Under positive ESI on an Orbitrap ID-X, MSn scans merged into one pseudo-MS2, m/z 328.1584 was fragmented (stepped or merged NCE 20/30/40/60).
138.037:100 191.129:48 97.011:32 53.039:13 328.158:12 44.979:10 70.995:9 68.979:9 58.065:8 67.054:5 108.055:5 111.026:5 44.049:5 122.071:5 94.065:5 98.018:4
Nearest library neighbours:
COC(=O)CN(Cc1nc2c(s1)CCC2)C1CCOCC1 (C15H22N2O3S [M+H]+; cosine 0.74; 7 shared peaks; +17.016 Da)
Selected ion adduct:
[M+H]+
Molecular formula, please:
C17H21N5S
What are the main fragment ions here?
191.129 C10H15N4+, 138.037 C7H8NS+, 53.039 C4H5+
Substructure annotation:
tertiary amine; pyrrolidine; thiazole; pyrimidine
Please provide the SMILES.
c1cnc(N2CC3CN(Cc4nc5c(s4)CCC5)CC3C2)nc1
Compound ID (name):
2-[5-({4H,5H,6H-cyclopenta[d][1,3]thiazol-2-yl}methyl)-octahydropyrrolo[3,4-c]pyrrol-2-yl]pyrimidine
